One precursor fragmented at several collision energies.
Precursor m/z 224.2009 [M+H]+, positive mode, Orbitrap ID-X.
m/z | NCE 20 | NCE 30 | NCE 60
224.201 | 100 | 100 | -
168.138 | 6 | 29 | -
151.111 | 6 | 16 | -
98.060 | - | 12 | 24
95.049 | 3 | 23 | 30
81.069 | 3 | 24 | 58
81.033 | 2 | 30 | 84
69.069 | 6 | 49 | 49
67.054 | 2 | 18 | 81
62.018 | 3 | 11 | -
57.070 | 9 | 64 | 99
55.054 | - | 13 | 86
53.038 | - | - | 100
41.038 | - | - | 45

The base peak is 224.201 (C14H26NO+) when the collision energy is low and 53.038 (C4H5+) when it is high.
- Formula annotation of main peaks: 168.138 C10H18NO+; 151.111 C10H15O+; 98.060 C5H8NO+; 95.049 C6H7O+; 81.069 C6H9+; 81.033 C5H5O+; 69.069 C5H9+; 67.054 C5H7+
- Candidate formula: C14H25NO
- Biosynthetic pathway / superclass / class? Fatty acids / Fatty amides
- Assigned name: Pellitorine
- Molecular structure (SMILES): CCCCCC=CC=CC(=O)NCC(C)C
- Natural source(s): Piper longum, Zanthoxylum gilletii and 37 more
